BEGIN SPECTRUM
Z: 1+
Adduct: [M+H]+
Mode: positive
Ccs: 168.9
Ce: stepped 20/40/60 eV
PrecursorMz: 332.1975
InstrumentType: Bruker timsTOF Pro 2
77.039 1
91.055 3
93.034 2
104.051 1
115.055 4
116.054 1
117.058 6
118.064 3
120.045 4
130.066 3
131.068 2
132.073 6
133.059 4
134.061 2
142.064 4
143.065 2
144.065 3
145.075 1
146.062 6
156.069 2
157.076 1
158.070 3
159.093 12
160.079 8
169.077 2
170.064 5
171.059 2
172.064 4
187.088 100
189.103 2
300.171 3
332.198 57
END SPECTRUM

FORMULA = C18H25N3O3
SMILES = COCC1CC(OC)CN1Cc1ccnn1-c1ccccc1OC
